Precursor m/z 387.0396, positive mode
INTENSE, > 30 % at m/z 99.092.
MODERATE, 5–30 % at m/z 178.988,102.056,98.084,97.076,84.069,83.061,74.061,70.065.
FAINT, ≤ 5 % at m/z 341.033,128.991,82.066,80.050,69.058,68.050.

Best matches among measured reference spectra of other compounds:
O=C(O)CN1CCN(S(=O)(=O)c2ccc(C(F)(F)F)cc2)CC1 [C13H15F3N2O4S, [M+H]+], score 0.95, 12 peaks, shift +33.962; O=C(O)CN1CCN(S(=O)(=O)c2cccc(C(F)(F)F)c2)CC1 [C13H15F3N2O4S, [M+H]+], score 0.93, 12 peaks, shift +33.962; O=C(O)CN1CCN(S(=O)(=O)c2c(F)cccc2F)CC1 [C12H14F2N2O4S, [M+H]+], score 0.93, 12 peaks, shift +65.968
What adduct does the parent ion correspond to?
[M+H]+
Chemical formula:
C13H14ClF3N2O4S
Annotate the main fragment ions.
102.056 C4H8NO2+, 99.092 C5H11N2+, 98.084 C5H10N2+, 97.076 C5H9N2+, 84.069 C4H8N2+, 83.061 C4H7N2+, 74.061 C3H8NO+, 70.065 C4H8N+
Proposed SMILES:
O=C(O)CN1CCN(S(=O)(=O)c2cc(C(F)(F)F)ccc2Cl)CC1
Instrument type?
Bruker timsTOF Pro 2
Collision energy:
60 eV
CCS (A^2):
184.3
